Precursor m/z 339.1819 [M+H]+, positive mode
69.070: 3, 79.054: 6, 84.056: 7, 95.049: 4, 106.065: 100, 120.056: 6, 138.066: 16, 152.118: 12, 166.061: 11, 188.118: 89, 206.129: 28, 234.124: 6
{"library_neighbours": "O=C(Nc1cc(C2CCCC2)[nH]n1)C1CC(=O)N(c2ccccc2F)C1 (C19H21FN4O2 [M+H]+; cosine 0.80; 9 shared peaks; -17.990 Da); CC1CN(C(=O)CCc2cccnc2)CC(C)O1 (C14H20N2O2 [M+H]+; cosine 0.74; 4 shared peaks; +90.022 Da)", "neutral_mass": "338.1743", "formula": "C19H22N4O2", "fragments": "206.129 C11H16N3O+, 188.118 C11H14N3+, 152.118 C8H14N3+, 138.066 C6H8N3O+, 106.065 C7H8N+", "groups": "amide; lactam; benzene ring; pyrazole", "smiles": "C1CCCC1c1cc(NC(=O)C2CC(=O)N(c3ccccc3)C2)n[nH]1", "name": "N-(5-cyclopentyl-1H-pyrazol-3-yl)-5-oxo-1-phenylpyrrolidine-3-carboxamide", "instrument": "Orbitrap ID-X", "collision_energy": "60% (normalized)"}
